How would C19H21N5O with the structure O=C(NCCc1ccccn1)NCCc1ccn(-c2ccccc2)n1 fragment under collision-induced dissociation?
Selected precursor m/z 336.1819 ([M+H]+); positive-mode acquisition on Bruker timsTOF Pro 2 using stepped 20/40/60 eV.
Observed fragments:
336.1840 7
214.0983 12
188.1192 99
171.0926 72
149.0719 100
144.0814 4
130.0659 3
123.0927 16
118.0662 3
106.0662 90
94.0662 4
93.0583 3
91.0552 3
78.0353 9
77.0397 3
